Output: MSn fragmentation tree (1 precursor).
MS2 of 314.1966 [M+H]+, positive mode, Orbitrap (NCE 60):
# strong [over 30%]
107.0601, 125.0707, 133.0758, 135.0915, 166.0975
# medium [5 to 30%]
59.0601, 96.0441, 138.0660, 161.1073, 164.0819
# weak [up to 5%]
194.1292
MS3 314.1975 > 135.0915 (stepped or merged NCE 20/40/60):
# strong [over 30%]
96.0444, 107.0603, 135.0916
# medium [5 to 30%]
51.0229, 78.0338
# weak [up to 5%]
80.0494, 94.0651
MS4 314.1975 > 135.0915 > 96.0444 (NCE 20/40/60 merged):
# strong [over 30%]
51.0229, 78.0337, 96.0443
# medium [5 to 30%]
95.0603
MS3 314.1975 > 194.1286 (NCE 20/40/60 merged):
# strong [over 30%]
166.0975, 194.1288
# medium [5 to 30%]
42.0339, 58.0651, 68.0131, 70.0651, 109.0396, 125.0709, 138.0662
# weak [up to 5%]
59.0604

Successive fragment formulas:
C17H24N5O+ -(C9H13N3O)-> C8H11N2+
C17H24N5O+ -(C7H8N2)-> C10H16N3O+
- Molecular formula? C17H23N5O
- Tentative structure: CCOc1cc(N2CCCN(c3ccccn3)CC2)nc(C)n1
